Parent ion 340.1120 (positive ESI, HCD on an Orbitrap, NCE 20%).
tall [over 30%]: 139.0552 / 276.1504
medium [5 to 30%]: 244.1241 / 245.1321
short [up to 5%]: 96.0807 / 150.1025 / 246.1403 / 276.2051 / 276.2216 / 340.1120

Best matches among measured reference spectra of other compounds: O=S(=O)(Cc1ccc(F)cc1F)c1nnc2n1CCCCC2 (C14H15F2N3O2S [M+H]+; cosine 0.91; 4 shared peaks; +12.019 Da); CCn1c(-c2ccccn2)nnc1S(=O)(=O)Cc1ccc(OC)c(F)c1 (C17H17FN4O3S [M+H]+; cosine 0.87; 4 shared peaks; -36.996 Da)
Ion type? [M+H]+
Formula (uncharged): C15H18FN3O3S
2D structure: COc1ccc(CS(=O)(=O)c2nnc3n2CCCCC3)cc1F
